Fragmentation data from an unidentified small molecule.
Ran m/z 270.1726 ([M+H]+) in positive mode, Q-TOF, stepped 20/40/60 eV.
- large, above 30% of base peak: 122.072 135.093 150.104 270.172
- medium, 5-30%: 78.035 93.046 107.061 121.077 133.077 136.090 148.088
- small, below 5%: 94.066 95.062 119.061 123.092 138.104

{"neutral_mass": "269.1640", "precursor_ion": "C15H20N5+", "formula": "C15H19N5", "groups": "aniline nitrogen, pyridine, pyrimidine", "smiles": "c1nc(N2CCCN(c3ccccn3)CC2)ncc1C"}
